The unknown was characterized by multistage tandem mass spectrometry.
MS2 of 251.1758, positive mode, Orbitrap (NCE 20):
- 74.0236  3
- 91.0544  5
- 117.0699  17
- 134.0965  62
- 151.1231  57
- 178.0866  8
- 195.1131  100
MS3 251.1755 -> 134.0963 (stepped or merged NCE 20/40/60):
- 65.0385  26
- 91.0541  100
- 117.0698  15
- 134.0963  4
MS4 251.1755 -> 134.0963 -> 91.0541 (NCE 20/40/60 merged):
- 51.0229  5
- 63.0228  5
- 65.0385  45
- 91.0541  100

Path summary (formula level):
C14H23N2O2+ -(C5H11NO2)-> C9H12N+ -(C2H5N)-> C7H7+
- So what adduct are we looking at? [M+H]+
- Composition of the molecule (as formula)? C14H22N2O2
- Output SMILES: CC(C)(C)OC(=O)NCC(N)Cc1ccccc1
